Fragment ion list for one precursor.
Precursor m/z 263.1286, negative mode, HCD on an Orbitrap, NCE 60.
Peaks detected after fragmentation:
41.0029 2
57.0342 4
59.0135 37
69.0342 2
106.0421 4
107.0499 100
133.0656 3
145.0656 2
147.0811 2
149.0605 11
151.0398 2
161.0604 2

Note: [M-H]- assumed; M = 263.1286 + 1.0073 = 264.1359 Da.
How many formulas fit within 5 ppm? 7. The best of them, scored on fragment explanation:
C15H20O4 -1.1 ppm, 100%
C9H21N4O3P +2.8 ppm, 91%
C8H17FN6O3 +4.8 ppm, 99%
Parsimony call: C15H20O4 (-1.1 ppm, RDBE 6) beats C8H17FN6O3, which covers the fragments equally but needs more heteroatom kinds.
Observed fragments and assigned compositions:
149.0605 C9H9O2-, loss of C6H10O2
107.0499 C7H7O-, loss of C8H12O3
106.0421 C7H6O-, loss of C8H13O3
57.0342 C3H5O-, loss of C12H14O3
For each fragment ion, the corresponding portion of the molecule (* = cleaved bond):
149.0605 *C(C)(O)c1ccc(C)cc1O
107.0499 *c1ccc(C)cc1O
106.0421 *c1ccc(C)cc1O
57.0342 *C(C)(C)O
Answer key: Ligustiphenol (C15H20O4); SMILES c1c(C)ccc(C(C)(O)C(=O)C=CC(C)(C)O)c1O
Spatial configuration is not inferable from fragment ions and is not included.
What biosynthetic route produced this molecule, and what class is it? Terpenoids; Meroterpenoids
Reported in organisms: Ostericum grosseserratum
